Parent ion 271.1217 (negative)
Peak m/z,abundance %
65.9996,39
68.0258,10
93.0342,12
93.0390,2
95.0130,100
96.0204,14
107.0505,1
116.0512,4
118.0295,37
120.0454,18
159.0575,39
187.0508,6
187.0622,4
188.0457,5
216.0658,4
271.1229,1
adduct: [M-H]-
neutral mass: 272.1273
candidate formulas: C8H22Cl2N6 (+2.5 ppm), C10H22ClFN2O3 (-4.9 ppm), C14H16N4O2 (+6.1 ppm), C10H21FO7 (+6.8 ppm), C11H17F5N2 (-8.1 ppm); 19 CHNOPSFCl formulas within 10 ppm
formula: C14H16N4O2
fragments: 120.0454 C7H6NO-, 118.0295 C7H4NO-, 96.0204 C3H2N3O-
smiles: O=C(NCc1ccccc1OCC1CC1)c1c[nH]nn1
instrument: Bruker timsTOF Pro 2
collision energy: 40 eV
ccs: 167.2
